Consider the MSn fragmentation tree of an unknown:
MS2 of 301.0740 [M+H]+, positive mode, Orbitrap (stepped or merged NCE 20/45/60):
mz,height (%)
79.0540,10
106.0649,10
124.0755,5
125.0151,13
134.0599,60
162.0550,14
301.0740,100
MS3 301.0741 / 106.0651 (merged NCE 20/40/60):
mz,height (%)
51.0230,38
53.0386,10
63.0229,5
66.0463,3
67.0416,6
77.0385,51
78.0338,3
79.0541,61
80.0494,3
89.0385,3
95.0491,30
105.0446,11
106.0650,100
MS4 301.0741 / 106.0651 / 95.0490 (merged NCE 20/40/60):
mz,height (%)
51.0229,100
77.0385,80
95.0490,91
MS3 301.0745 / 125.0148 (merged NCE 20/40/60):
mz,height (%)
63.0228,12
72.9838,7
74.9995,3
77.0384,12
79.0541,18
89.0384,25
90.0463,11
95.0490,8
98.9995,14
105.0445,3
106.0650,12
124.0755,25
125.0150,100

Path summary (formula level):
C16H14ClN2O2+, minus C9H6ClNO2 gives C7H8N+
C16H14ClN2O2+, minus C9H8N2O2 gives C7H6Cl+
1. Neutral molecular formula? C16H13ClN2O2
2. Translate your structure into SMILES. Cc1ccc2oc(C(=O)NCc3ccc(Cl)cc3)cc2n1
